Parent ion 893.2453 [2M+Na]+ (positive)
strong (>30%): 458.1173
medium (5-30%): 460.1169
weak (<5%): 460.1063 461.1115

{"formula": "C20H25N3O4S2", "precursor_ion": "C40H50N6NaO8S4+", "instrument": "Bruker timsTOF Pro 2", "collision_energy": "40 eV", "ccs": "278.2"}
